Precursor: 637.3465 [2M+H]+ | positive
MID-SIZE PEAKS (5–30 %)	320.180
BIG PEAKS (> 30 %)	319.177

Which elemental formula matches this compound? C16H22N4O3. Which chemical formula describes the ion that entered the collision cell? C32H45N8O6+. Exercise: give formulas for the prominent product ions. 319.177 C16H23N4O3+. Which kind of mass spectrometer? Bruker timsTOF Pro 2. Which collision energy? 20 eV. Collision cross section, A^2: 240.5.
